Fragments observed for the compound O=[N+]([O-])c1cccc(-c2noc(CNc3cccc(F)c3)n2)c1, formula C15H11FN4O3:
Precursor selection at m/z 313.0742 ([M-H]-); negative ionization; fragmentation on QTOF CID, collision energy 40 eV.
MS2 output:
110.0408:5 118.0285:17 118.0316:24 135.0351:3 203.0336:100
CCS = 171.4
